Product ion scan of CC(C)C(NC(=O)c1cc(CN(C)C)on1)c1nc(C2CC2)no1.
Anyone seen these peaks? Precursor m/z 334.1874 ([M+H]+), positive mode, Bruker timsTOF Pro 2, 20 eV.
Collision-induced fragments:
Peak m/z,RelativeIntensity (%)
109.040,12
127.087,100
165.103,4
169.134,3
180.114,7
208.109,6
224.140,6
334.188,36
